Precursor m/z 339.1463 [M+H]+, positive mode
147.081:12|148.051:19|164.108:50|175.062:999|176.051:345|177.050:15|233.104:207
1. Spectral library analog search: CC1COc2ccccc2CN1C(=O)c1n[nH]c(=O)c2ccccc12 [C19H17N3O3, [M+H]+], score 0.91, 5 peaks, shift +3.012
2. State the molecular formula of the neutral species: C18H18N4O3
3. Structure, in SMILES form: CC1COc2ccccc2CN1C(=O)c1cnc2c(cnn2C)c1O
4. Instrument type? Bruker timsTOF Pro 2
5. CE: 40 eV
6. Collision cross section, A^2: 177.8
